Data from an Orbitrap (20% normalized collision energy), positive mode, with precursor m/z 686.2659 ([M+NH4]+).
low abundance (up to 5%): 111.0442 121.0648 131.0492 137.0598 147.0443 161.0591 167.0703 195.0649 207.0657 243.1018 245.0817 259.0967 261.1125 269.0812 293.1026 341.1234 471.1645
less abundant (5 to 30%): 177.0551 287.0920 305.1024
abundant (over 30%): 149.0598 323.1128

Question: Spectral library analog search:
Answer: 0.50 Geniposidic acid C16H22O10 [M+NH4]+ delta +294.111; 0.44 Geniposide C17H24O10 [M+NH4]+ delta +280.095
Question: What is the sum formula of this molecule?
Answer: C31H40O16
Question: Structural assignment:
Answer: OC1C(O)C(OC2C=C(CO)C3C(OC4OC(CO)C(O)C(O)C4O)OC=CC23)OC(C)C1OC(=O)C=Cc1ccc(OC)c(O)c1
Question: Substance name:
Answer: Scropheanoside I
